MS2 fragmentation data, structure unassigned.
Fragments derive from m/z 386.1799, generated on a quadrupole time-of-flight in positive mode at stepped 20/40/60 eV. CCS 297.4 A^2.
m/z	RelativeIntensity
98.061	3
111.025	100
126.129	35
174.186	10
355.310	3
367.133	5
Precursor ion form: [M+H]+. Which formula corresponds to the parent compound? C19H28FNO4S. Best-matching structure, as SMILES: CC(C)C(C)N(C1CC1)S(=O)(=O)c1ccc(OC2CCOCC2)c(F)c1. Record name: N-cyclopropyl-3-fluoro-N-(3-methylbutan-2-yl)-4-(oxan-4-yloxy)benzene-1-sulfonamide.
